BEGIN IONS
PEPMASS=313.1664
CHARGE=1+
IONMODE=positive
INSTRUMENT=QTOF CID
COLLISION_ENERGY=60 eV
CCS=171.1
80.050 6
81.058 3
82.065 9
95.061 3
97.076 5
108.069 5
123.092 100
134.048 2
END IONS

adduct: [M+H]+
neutral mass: 312.1586
formula: C17H20N4O2
smiles: COc1ccccc1-c1noc(CC(C)c2c(C)n[nH]c2C)n1
